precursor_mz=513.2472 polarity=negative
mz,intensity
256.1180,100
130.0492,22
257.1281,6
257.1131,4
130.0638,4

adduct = [2M-H]-
formula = C12H19NO5
precursor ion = C24H37N2O10-
fragments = 256.1180 C12H18NO5-, 130.0492 C5H8NO3-
smiles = N1(C(=O)CCC2CCCO2)CCOC(C(=O)O)C1
name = 4-[3-(oxolan-2-yl)propanoyl]morpholine-2-carboxylic acid
instrument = Bruker timsTOF Pro 2
collision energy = 40 eV
ccs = 231.3
